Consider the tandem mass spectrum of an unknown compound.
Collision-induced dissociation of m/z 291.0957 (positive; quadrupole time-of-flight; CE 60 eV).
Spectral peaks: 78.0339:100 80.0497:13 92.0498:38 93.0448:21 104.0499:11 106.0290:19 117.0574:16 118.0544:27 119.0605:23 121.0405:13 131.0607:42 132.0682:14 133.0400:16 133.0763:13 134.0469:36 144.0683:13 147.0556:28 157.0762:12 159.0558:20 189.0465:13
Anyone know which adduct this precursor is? [M+H]+. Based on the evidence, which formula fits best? C12H13F3N2O3. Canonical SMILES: C(F)(F)(F)CC1CN(c2ncccc2C(=O)O)CCO1.
